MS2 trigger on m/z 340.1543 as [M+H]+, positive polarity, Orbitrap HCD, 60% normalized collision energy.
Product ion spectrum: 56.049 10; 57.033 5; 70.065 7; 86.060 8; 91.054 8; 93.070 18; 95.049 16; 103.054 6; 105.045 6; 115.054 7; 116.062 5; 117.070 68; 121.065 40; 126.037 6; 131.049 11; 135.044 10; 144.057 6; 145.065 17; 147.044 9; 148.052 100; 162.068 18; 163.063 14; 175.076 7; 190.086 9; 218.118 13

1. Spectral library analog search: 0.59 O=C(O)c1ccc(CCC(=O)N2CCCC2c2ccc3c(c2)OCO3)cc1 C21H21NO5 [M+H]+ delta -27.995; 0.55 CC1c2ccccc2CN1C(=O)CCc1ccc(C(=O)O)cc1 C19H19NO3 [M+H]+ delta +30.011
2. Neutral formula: C20H21NO4
3. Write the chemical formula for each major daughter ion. 163.063 C9H9NO2+; 162.068 C10H10O2+; 148.052 C9H8O2+; 145.065 C10H9O+; 121.065 C8H9O+; 117.070 C9H9+; 95.049 C6H7O+; 93.070 C7H9+
4. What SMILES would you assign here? CC(Oc1ccccc1)C(=O)N1CCC(c2ccc3c(c2)OCO3)C1
